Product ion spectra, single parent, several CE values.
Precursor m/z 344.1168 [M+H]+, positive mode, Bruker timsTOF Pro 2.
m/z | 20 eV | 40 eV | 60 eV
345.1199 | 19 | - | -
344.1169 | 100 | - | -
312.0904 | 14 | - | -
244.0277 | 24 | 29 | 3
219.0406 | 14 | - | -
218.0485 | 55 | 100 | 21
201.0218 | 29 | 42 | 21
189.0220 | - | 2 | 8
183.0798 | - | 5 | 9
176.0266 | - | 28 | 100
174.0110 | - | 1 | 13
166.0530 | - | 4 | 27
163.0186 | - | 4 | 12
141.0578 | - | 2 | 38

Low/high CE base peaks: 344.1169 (C18H19ClN3O2+) / 176.0266 (C10H7ClN+).
Which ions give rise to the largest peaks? 312.0904 C17H15ClN3O+; 244.0277 C12H7ClN3O+; 218.0485 C11H9ClN3+; 176.0266 C10H7ClN+; 174.0110 C10H5ClN+; 141.0578 C10H7N+
Neutral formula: C18H18ClN3O2
SMILES: COCC1(Cc2nc(Cc3ccc(Cl)c4cccnc34)no2)CC1
